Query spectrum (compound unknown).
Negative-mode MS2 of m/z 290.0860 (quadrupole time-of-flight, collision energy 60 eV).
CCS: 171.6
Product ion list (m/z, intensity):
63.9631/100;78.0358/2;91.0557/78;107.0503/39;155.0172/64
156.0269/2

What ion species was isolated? [M-H]-. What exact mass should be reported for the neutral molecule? 291.0929. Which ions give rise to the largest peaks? 155.0172 C7H7O2S-, 107.0503 C7H7O-, 91.0557 C7H7-, 63.9631 O2S-. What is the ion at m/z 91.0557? C7H7-. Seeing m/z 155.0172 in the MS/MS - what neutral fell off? C8H9NO. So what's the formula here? C15H17NO3S. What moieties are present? aniline nitrogen; sulfonamide; benzene ring. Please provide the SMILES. CCOc1ccc(NS(=O)(=O)c2cccc(C)c2)cc1. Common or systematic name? N-(4-ethoxyphenyl)-3-methylbenzene-1-sulfonamide.
